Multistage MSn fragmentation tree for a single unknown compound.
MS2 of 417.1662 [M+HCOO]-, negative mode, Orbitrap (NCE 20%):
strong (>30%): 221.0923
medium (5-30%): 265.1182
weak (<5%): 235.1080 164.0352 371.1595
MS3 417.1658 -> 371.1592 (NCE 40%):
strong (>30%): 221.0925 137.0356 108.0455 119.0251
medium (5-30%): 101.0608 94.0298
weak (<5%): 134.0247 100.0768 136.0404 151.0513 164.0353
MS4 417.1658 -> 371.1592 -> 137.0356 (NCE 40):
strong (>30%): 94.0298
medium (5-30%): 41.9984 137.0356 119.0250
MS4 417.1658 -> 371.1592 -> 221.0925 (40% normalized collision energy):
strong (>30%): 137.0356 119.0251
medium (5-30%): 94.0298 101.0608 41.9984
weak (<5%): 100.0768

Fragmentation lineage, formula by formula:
C21H25N2O7- -(CH2O2)-> C20H23N2O5- -(C9H10O2)-> C11H13N2O3-
1. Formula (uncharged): C20H24N2O5
2. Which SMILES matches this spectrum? CC(C)CC(=O)NCCn1cc(C(=O)O)c(=O)cc1C(O)c1ccccc1
